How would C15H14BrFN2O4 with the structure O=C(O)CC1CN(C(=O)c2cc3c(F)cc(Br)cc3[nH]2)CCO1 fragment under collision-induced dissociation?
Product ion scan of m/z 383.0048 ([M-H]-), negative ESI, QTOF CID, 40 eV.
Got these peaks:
below 5%:
210.9422 280.9738 [C11H7BrFN2O-] 321.0041 [C14H11BrFN2O-] 322.9837 [C13H9BrFN2O2-]
5-30%:
78.9190 [Br-] 255.9404 294.9882 339.0148 [C14H13BrFN2O2-]
above 30% of base peak:
211.9517 [C8H4BrFN-]
Collision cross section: 175.7
